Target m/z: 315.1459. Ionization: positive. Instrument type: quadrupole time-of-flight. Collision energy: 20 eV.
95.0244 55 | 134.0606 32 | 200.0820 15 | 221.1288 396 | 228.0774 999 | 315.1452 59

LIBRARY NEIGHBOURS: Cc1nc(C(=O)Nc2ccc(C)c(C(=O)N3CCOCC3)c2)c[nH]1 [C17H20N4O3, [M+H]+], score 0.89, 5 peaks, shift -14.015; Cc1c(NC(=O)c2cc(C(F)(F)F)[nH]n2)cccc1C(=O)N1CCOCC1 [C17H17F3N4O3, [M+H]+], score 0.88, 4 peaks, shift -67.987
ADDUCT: [M+H]+
CANDIDATE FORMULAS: C16H18N4O3 (+2.3 ppm), C13H22ClF3N2O (+4.3 ppm), C11H19ClN8O (+5.1 ppm), C8H23ClN8OS (-5.7 ppm), C13H28ClO4P (-8.8 ppm); 41 CHNOPSFCl formulas within 10 ppm
FORMULA: C16H18N4O3
SMILES: Cc1ccc(NC(=O)c2cnc[nH]2)cc1C(=O)N1CCOCC1
